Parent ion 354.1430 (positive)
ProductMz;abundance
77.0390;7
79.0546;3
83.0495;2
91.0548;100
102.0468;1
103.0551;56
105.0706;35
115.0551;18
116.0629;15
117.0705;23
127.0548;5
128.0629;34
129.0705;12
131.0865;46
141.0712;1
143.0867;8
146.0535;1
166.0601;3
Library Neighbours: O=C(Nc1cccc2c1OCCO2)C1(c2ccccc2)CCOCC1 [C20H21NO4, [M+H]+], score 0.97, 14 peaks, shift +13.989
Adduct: [M+H]+
Formula: C17H18F3N3O2
Diagnostic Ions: 77.0390 = phenyl
Smiles: O=C(Nc1ccn(CC(F)(F)F)n1)C1(c2ccccc2)CCOCC1
Name: 4-phenyl-N-[1-(2,2,2-trifluoroethyl)-1H-pyrazol-3-yl]oxane-4-carboxamide
Instrument: Bruker timsTOF Pro 2
Collision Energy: 60 eV
Ccs: 179.9
